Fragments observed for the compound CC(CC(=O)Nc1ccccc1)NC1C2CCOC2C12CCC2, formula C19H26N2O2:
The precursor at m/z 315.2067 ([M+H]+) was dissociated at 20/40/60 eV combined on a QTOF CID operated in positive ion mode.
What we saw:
67.054: 7 | 77.039: 7 | 79.054: 15 | 81.070: 10 | 91.054: 14 | 93.070: 6 | 95.086: 4 | 98.097: 7 | 107.086: 4 | 109.065: 8 | 109.102: 3 | 112.112: 5 | 119.086: 2 | 136.076: 3 | 137.096: 18 | 180.139: 100 | 315.207: 31
Ion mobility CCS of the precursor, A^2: 180.4
